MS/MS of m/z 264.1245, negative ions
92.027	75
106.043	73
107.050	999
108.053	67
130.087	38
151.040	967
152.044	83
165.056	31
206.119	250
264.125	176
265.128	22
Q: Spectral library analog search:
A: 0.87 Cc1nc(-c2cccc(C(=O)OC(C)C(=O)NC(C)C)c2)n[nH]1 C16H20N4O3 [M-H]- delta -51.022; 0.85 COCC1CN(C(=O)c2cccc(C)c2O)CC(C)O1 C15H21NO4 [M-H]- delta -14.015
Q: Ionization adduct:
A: [M-H]-
Q: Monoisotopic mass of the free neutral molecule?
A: 265.1314
Q: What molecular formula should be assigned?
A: C14H19NO4
Q: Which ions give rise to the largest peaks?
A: 206.119 C12H16NO2-, 151.040 C8H7O3-, 107.050 C7H7O-, 106.043 C7H6O-, 92.027 C6H4O-
Q: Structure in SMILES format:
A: Cc1ccc(C(=O)OCC(=O)NC(C)(C)C)c(O)c1
Q: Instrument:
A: Bruker timsTOF Pro 2
Q: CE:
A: 20/40/60 eV combined
Q: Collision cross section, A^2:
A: 163.5
